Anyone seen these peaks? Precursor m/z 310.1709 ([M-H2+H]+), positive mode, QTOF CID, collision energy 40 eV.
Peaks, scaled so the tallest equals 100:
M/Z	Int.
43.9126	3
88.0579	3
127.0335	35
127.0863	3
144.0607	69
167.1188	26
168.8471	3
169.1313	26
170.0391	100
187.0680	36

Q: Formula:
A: C14H25N5OS
Q: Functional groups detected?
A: tertiary amine, urea, pyrrolidine
Q: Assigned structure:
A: O=C(NCC(CC)N1CCCC1)Nc1nnc(C(C)C)s1
